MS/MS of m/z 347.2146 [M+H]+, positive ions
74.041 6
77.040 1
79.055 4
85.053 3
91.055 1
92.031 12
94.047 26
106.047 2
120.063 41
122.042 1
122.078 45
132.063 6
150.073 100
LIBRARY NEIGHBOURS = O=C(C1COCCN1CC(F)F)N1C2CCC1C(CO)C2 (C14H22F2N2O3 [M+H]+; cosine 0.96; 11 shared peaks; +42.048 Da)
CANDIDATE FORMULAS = C17H28F2N2O3 (+1.5 ppm), C20H30N2OS (-1.6 ppm), C21H31O2P (+3.3 ppm); 29 CHNOPSFCl formulas within 10 ppm
FORMULA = C17H28F2N2O3
GROUPS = amide, tertiary amine, morpholine
SMILES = CCOC1CC(NC(=O)C2COCCN2CC(F)F)C12CCCC2
INSTRUMENT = Bruker timsTOF Pro 2
COLLISION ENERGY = 60 eV
CCS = 185.6
